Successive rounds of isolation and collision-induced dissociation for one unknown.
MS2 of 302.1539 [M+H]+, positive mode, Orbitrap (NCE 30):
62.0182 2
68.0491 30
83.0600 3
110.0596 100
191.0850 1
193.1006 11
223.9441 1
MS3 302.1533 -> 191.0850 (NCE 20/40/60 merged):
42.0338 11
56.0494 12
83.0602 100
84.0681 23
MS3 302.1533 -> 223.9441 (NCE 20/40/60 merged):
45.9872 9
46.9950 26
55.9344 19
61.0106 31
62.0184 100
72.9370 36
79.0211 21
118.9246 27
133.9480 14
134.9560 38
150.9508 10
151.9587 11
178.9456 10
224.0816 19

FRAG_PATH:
C13H24N3O3S+ -(C6H9NO)-> C7H15N2O2S+
FORMULA: C13H23N3O3S
SMILES: CCCS(=O)(=O)N1CCN(Cc2c(C)noc2C)CC1
